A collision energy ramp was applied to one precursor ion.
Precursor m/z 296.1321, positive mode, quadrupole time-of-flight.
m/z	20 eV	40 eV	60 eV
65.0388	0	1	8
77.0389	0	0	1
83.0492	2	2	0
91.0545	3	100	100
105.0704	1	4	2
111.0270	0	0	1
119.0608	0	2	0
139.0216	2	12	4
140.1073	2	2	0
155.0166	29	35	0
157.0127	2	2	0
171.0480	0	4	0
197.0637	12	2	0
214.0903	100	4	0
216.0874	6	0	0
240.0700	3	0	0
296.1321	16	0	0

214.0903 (C10H16NO2S+) rules the low-energy spectrum, and 91.0545 (C7H7+) rules the high-energy one.
ADDUCT: [M+H]+
FRAGMENTS: 214.0903 C10H16NO2S+, 197.0637 C10H13O2S+, 155.0166 C7H7O2S+, 139.0216 C7H7OS+, 91.0545 C7H7+
FORMULA: C15H21NO3S
SMILES: Cc1ccc(S(=O)(=O)CC(C)NC(=O)CC2CC2)cc1
NAME: 2-cyclopropyl-N-[1-(4-methylbenzenesulfonyl)propan-2-yl]acetamide
